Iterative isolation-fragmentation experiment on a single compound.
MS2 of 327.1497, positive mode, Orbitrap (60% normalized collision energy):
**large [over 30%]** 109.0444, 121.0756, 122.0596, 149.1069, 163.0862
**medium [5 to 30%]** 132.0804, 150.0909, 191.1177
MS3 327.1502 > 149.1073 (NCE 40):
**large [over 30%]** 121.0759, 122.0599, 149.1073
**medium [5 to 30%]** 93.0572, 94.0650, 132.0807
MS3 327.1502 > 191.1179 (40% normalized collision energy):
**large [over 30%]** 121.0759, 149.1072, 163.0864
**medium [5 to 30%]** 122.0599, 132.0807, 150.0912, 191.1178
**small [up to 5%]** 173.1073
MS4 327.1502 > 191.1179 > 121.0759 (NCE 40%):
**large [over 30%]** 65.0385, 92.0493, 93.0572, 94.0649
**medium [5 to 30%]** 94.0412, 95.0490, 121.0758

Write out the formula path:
C19H20FN2O2+ -(C10H7FO2)-> C9H13N2+
C19H20FN2O2+ -(C8H5FO)-> C11H15N2O+ -(C4H6O)-> C7H9N2+
ADDUCT	[M+H]+
FORMULA	C19H19FN2O2
SMILES	CC(=O)Nc1cccc2c1CCCN2C(=O)Cc1cccc(F)c1
